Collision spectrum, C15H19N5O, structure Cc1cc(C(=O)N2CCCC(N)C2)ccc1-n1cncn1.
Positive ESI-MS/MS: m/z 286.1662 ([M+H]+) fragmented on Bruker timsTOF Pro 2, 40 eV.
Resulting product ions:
{186.0669, 100}[C10H8N3O+] {159.0561, 21}
{158.0720, 9}[C9H8N3+] {132.0448, 9}[C8H6NO+]
{131.0609, 10} {104.0499, 14}[C7H6N+]
